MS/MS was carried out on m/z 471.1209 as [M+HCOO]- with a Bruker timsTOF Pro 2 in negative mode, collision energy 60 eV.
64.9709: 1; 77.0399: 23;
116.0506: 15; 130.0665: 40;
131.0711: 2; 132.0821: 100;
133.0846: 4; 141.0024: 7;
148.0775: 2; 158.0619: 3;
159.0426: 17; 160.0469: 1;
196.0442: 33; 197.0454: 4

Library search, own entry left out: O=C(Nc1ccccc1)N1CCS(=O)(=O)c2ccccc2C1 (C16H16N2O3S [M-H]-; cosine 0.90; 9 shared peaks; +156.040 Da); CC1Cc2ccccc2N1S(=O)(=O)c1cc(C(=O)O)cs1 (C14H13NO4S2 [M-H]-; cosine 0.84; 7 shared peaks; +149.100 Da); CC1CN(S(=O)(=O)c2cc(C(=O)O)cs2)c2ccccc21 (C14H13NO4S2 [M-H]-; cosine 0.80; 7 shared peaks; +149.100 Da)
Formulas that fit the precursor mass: C20H21F3N2O3S (+0.5 ppm), C14H26ClF3N2O5S (+5.6 ppm), C14H20F2N4O9 (+6.7 ppm), C15H27ClF4N2OS2 (+8.8 ppm), C12H24FN8O2PS2 (+9.8 ppm); 259 CHNOPSFCl formulas within 10 ppm
Q: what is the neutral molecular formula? C20H21F3N2O3S
Write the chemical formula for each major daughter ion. 196.0442 C9H10NO2S-; 159.0426 C8H6F3-; 132.0821 C9H10N-; 130.0665 C9H8N-; 116.0506 C8H6N-; 77.0399 C6H5-
For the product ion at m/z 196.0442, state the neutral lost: C12H12F3NO3
Best-matching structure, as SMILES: CC(Cc1ccc(C(F)(F)F)cc1)NC(=O)N1CCS(=O)(=O)c2ccccc2C1
